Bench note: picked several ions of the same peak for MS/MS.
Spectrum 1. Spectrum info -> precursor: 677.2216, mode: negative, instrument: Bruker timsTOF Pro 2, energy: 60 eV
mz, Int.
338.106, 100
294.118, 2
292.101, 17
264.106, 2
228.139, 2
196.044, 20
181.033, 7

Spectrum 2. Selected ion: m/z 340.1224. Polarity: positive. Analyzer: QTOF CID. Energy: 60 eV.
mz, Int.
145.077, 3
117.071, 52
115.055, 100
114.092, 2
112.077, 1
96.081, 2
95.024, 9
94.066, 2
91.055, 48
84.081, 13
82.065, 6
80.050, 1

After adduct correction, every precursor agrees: 339.1144 from 677.2216 as [2M-H]-, 339.1151 from 340.1224 as [M+H]+.
Deduce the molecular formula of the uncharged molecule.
C16H21NO5S
Key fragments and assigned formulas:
from the [M+H]+ precursor, 117.071 C9H9+; 115.055 C9H7+; 91.055 C7H7+; 84.081 C5H10N+; 82.065 C5H8N+
Canonical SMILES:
OC(C(=O)O)C1CCN(S(=O)(=O)c2ccc3c(c2)CCC3)CC1
